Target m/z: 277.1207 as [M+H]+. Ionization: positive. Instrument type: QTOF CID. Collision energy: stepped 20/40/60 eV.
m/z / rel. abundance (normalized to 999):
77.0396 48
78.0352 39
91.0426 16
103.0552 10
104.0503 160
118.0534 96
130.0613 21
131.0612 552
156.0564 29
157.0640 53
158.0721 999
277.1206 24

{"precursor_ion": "C15H13N6+", "fragments": "158.0721 C9H8N3+, 157.0640 C9H7N3+, 77.0396 C6H5+", "formula": "C15H12N6", "groups": "nitrile, pyridine, pyrazole", "smiles": "N#Cc1ccc(NCc2cccnc2-n2cccn2)nc1"}
